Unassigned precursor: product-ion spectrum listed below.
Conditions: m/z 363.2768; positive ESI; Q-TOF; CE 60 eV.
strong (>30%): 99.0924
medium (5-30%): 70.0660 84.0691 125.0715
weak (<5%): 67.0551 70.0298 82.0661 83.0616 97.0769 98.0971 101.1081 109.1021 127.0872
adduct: [M+H]+
formula: C20H34N4O2
smiles: O=C(CN1CCN(C(=O)NCCC2=CCCCC2)CC1)N1CCCCC1
